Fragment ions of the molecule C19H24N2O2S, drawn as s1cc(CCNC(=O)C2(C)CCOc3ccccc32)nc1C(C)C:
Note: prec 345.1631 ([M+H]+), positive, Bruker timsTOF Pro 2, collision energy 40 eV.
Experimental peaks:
above 30% of base peak: 147.081
5-30%: 119.086 / 91.055
below 5%: 154.069 / 85.012
